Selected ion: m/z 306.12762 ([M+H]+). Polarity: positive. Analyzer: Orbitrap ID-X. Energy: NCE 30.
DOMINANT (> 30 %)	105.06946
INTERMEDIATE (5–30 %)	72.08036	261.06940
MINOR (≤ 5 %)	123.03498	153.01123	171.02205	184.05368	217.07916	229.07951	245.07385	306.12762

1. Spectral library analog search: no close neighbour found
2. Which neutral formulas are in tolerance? C23H15N (-0.3 ppm), C15H19N3O2S (+1.8 ppm), C20H16FNO (-4.1 ppm), C10H20ClN7S (+4.6 ppm); 20 CHNOPSFCl formulas within 5 ppm
3. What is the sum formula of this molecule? C15H19N3O2S
4. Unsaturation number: 8
5. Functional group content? amide; alcohol; thioether; benzene ring; imidazole
6. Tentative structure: CNC(=O)Cn1c(CO)cnc1SCc1ccccc1C
